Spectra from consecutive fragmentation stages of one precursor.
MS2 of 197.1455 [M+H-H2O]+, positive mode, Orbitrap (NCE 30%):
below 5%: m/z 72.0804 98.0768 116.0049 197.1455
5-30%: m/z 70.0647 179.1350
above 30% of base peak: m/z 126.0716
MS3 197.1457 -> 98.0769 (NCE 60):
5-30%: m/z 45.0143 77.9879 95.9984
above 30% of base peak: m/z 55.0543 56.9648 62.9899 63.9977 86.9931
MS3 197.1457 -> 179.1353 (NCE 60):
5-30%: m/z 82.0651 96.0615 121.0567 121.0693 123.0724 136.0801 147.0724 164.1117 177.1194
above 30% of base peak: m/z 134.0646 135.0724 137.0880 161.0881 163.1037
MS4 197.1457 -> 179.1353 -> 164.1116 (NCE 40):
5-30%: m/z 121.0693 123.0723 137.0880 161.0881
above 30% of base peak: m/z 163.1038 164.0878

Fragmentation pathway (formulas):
C9H18BN2O2+ -(C5H9NO)-> C4H9BNO+
C9H18BN2O2+ -(H2O)-> C9H16BN2O+ -(CH3)-> C8H13BN2O+
1. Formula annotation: C9H19BN2O3
2. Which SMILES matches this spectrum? CC(C)C(N)C(=O)N1CCCC1B(O)O
3. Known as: Talabostat
